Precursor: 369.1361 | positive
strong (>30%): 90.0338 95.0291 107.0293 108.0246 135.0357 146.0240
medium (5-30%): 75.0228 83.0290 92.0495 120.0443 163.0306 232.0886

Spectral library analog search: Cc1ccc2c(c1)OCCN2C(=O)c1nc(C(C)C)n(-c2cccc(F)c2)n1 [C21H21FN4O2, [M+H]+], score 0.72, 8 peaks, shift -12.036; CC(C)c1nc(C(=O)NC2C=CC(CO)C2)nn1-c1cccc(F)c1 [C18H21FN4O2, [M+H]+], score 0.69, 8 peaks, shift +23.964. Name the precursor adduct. [M+H]+. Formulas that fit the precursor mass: C19H17FN4O3 (+1.0 ppm), C9H23F2N4O7P (+4.3 ppm), C13H22ClFN4O5 (+6.9 ppm), C13H21F5O6 (+8.1 ppm); 105 CHNOPSFCl formulas within 10 ppm. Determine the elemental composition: C19H17FN4O3. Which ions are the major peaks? 146.0240 C8H4NO2+; 120.0443 C7H6NO+; 95.0291 C6H4F+; 92.0495 C6H6N+; 90.0338 C6H4N+. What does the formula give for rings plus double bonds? 13. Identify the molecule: 2-[1-(3-fluorophenyl)-5-(propan-2-yl)-1H-1,2,4-triazole-3-amido]benzoic acid. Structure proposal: CC(C)c1nc(C(=O)Nc2ccccc2C(=O)O)nn1-c1cccc(F)c1. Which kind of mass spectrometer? Bruker timsTOF Pro 2. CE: 60 eV. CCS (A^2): 191.2.
